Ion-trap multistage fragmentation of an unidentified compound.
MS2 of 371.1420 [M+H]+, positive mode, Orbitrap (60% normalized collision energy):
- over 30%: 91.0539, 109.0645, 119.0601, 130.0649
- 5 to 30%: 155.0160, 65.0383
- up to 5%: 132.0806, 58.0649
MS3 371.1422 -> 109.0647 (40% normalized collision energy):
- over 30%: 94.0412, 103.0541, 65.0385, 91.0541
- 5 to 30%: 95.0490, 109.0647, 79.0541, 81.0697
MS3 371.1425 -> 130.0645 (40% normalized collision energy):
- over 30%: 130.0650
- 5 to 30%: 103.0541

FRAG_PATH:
C20H23N2O3S+ -(C11H15NO3S)-> C9H8N+
- Provide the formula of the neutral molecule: C20H22N2O3S
- Translate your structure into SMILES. O=C(C1Cc2ccccc2CN1S(=O)(=O)c1ccc(C)cc1)N1CCC1
